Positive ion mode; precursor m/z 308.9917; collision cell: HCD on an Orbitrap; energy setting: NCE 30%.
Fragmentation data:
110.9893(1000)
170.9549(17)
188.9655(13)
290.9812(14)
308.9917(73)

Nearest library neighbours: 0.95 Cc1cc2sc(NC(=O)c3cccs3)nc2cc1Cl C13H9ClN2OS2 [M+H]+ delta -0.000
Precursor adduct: [M+H]+
What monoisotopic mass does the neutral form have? 307.9845
Possible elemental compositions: C13H9ClN2OS2 (-0.2 ppm), C12H11Cl2FO2S (+1.1 ppm), C7H10F2O7S2 (+2.7 ppm), C10H7ClF2N2O3S (+3.3 ppm); 38 CHNOPSFCl formulas within 5 ppm
Formula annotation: C13H9ClN2OS2
For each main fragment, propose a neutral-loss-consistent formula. 110.9893 C5H3OS+
Top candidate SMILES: Cc1cc(Cl)cc2sc(NC(=O)c3cccs3)nc12
